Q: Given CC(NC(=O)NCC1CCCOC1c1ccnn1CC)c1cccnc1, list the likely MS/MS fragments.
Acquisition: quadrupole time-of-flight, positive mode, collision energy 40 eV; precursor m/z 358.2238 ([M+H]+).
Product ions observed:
dominant, >30% | 149.0717 [C8H9N2O+], 181.1345 [C10H17N2O+]
intermediate, 5-30% | 106.0658 [C7H8N+], 109.0768 [C6H9N2+], 178.0978 [C9H12N3O+], 193.1344 [C11H17N2O+], 236.1404 [C12H18N3O2+]
minor, <5% | 149.1076 [C9H13N2+]
CCS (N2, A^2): 180.2
